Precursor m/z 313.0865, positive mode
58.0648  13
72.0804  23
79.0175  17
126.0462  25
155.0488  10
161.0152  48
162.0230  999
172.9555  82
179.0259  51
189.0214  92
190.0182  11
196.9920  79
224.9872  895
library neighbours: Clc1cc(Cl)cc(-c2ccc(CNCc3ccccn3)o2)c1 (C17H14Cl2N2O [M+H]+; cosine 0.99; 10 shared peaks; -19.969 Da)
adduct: [M+H]+
formula: C15H18Cl2N2O
fragments: 224.9872 C11H7Cl2O+; 196.9920 C10H7Cl2+; 179.0259 C10H8ClO+; 162.0230 C10H7Cl+; 161.0152 C10H6Cl+
groups: secondary amine; tertiary amine; benzene ring; furan; aryl chloride
smiles: CN(C)CCNCc1ccc(-c2cc(Cl)cc(Cl)c2)o1
instrument: Orbitrap ID-X
collision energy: NCE 60
